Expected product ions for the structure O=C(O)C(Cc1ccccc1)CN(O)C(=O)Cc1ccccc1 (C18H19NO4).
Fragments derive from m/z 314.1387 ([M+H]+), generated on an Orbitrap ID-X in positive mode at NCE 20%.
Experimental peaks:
strong (>30%): 91.0542 133.0649 178.0865 196.0972
medium (5-30%): 105.0699 132.0809 145.0650 296.1289
